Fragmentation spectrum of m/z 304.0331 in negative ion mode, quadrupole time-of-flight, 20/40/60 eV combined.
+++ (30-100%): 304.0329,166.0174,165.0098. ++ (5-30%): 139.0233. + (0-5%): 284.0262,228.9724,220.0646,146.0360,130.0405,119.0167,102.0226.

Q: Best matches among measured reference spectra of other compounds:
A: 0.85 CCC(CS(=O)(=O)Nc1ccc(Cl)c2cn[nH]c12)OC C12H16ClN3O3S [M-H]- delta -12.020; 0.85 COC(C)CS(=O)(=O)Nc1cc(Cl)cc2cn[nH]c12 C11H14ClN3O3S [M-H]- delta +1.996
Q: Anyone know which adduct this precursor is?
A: [M-H]-
Q: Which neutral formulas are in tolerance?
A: C11H13ClFN3O2S (+0.9 ppm), C13H17Cl2NOS (-1.4 ppm), C11H7F4N3O3 (-6.5 ppm), C12H14ClFNO3P (+6.5 ppm), C7H9ClFN9S (+9.7 ppm); 60 CHNOPSFCl formulas within 10 ppm
Q: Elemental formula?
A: C11H13ClFN3O2S
Q: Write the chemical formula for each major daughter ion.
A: 284.0262 C11H11ClN3O2S-; 166.0174 C7H5ClN3-; 139.0233 C4H8FO2S-; 130.0405 C7H4N3-
Q: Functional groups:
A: aniline nitrogen; sulfonamide; benzene ring; pyrazole; aryl chloride
Q: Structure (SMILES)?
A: O=S(=O)(CCCCF)Nc1ccc(Cl)c2cn[nH]c12
Q: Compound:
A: N-(4-chloro-1H-indazol-7-yl)-4-fluorobutane-1-sulfonamide
